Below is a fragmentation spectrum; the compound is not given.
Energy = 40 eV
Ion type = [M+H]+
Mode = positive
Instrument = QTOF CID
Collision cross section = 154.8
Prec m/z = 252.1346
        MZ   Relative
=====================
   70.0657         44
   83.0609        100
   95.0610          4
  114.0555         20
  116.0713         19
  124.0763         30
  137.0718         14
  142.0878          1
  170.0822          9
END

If [M+H]+ is correct, the neutral compound is 252.1346 - 1.0073 = 251.1273 Da.
The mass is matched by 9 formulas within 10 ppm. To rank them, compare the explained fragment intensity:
C12H17N3O3 +1.3 ppm, 99%
C9H18FN3O4 -3.2 ppm, 76%
C10H19F2N3S +2.2 ppm, 65%
C10H14FN7 -8.6 ppm, 62%
C7H18ClN7O +4.7 ppm, 60%
Selected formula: C12H17N3O3 (error +1.3 ppm, RDBE 6).
What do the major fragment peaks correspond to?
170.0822 C8H12NO3+, loss of C4H6N2
137.0718 C7H9N2O+, loss of C5H9NO2
124.0763 C7H10NO+, loss of C5H8N2O2
116.0713 C5H10NO2+, loss of C7H8N2O
114.0555 C5H8NO2+, loss of C7H10N2O
95.0610 C5H7N2+, loss of C7H11NO3
83.0609 C4H7N2+, loss of C8H11NO3
70.0657 C4H8N+, loss of C8H10N2O3; pyrrolinium (proline/pyrrolidine immonium)
The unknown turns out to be 1-[3-(4-methyl-1H-pyrazol-1-yl)propanoyl]pyrrolidine-2-carboxylic acid; its formula is C12H17N3O3 and its SMILES is Cc1cnn(CCC(=O)N2CCCC2C(=O)O)c1.
